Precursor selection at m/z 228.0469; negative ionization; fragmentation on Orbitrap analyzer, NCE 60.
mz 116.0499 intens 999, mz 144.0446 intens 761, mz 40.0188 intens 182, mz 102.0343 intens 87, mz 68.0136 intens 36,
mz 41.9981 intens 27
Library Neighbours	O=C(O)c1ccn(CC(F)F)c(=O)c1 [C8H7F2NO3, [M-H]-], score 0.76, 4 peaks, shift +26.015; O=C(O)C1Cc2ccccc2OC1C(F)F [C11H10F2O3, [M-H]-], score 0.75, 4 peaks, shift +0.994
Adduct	[M-H]-
Neutral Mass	229.0550
Formula	C10H9F2NO3
Fragments	144.0446 C9H6NO-; 116.0499 C8H6N-; 102.0343 C7H4N-; 40.0188 C2H2N-
Groups	carboxylic acid, amide, benzene ring
Smiles	CC(=O)Nc1ccccc1C(F)(F)C(=O)O
Name	2-(2-acetamidophenyl)-2,2-difluoroacetic acid
